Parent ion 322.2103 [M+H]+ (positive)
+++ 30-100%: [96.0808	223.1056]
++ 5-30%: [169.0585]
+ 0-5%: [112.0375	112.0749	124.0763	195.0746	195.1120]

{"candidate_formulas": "C15H26F3N3O (+0.7 ppm), C17H30ClF2N (-1.4 ppm), C12H27N5O5 (+5.6 ppm); 15 CHNOPSFCl formulas within 10 ppm", "formula": "C15H26F3N3O", "smiles": "O=C(CN1CCCC(N2CCCCCC2)C1)NCC(F)(F)F", "instrument": "Bruker timsTOF Pro 2", "collision_energy": "40 eV", "ccs": "170.2"}
